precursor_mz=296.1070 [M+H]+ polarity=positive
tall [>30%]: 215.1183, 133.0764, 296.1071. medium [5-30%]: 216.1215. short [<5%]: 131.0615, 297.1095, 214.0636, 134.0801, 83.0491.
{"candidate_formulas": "C13H17N3O3S (+2.2 ppm), C10H15F6NO2 (-3.3 ppm), C11H22NO4PS (-3.4 ppm), C12H19ClFNO4 (+3.6 ppm), C11H14FN7S (-6.2 ppm); 34 CHNOPSFCl formulas within 10 ppm", "formula": "C13H17N3O3S", "fragments": "215.1183 C13H15N2O+, 133.0764 C8H9N2+, 131.0615 C8H7N2+", "rdbe": "7", "smiles": "CC1CC1C(=O)Nc1ccc2c(c1)N(S(N)(=O)=O)CC2", "instrument": "Bruker timsTOF Pro 2", "collision_energy": "20 eV", "ccs": "169.1"}
